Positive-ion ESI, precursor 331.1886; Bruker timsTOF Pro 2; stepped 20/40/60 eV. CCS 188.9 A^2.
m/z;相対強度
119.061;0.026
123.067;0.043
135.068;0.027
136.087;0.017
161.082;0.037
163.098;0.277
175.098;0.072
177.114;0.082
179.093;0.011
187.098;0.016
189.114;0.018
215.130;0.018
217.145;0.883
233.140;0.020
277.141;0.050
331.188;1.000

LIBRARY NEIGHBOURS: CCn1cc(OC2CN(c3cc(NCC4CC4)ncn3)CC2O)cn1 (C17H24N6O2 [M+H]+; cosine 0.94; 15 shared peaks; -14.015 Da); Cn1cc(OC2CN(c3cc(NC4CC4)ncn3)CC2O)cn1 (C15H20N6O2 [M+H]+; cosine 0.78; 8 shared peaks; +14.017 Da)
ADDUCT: [M+H]+
CANDIDATE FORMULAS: C15H26F4O3 (-1.5 ppm), C16H22N6O2 (+2.7 ppm), C11H23ClN10 (+5.3 ppm); 37 CHNOPSFCl formulas within 10 ppm
FORMULA: C16H22N6O2
FRAGMENTS: 277.141 C12H17N6O2+; 217.145 C12H17N4+; 177.114 C9H13N4+; 175.098 C9H11N4+; 163.098 C8H11N4+
SMILES: Cn1cc(OC2CN(c3cc(NCC4CC4)ncn3)CC2O)cn1
